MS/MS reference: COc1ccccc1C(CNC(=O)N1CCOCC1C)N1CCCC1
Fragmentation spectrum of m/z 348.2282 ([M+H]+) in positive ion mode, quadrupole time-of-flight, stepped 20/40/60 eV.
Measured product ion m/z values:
ions:
  - [70.029, 0.24, "C3H4NO+"]
  - [72.045, 0.14, "C3H6NO+"]
  - [72.081, 0.03, "C4H10N+"]
  - [128.071, 0.45, "C6H10NO2+"]
  - [176.071, 0.10, "C10H10NO2+"]
  - [247.145, 0.09, "C14H19N2O2+"]
  - [277.155, 1.00, "C15H21N2O3+"]
  - [348.229, 0.42, "C19H30N3O3+"]
CCS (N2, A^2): 186.3
